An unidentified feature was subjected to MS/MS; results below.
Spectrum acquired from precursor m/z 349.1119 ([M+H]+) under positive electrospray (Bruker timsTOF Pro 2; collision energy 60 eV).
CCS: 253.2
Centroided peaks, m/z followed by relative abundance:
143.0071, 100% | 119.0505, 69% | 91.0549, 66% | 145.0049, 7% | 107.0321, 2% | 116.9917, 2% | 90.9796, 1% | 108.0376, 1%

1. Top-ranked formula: C18H18ClFN2O2
2. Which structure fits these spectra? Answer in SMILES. Cc1cccc(C(=O)NCC(=O)N(C)Cc2c(F)cccc2Cl)c1
